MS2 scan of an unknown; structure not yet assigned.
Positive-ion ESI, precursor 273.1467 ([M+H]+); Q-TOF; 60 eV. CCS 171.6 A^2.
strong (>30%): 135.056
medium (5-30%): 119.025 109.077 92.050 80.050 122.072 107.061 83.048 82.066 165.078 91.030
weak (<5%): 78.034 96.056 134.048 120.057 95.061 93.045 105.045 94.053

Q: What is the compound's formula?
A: C13H16N6O
Q: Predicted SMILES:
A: c1cc(NC(=O)NC2CCc3ncnn3C2)cnc1C
